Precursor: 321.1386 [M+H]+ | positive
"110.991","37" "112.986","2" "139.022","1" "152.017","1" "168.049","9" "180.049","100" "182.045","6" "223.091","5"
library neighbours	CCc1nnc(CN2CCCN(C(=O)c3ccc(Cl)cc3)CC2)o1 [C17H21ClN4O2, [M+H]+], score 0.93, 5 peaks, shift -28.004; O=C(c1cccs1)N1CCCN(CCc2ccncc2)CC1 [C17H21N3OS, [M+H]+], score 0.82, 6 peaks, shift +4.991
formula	C15H20N4O2S
precursor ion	C15H21N4O2S+
groups	amide, tertiary amine, thiophene
smiles	CCc1nnc(CN2CCCN(C(=O)c3ccsc3)CC2)o1
name	1-[(5-ethyl-1,3,4-oxadiazol-2-yl)methyl]-4-(thiophene-3-carbonyl)-1,4-diazepane
instrument	Bruker timsTOF Pro 2
collision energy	40 eV
ccs	172.7
